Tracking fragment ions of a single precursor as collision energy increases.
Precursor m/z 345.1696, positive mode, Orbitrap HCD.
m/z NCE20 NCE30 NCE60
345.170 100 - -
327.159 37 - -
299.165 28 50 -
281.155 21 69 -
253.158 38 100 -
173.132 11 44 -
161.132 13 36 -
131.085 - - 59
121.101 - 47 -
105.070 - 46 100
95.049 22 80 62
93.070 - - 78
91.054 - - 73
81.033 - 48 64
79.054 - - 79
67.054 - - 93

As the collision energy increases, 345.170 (C20H25O5+) gives way to 105.070 (C8H9+) as the dominant ion.
Question: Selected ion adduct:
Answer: [M+H-H2O]+
Question: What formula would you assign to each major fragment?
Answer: 327.159 C20H23O4+, 253.158 C18H21O+, 173.132 C13H17+, 161.132 C12H17+, 131.085 C10H11+, 121.101 C9H13+, 105.070 C8H9+, 95.049 C6H7O+
Question: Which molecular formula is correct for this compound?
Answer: C20H26O6
Question: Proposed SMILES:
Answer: CC1CC(O)C23COC(O)C2CCCC3C12CC(c1ccoc1)OC2=O
Question: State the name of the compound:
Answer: Teukotschyn
Question: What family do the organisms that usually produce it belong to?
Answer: Lamiaceae
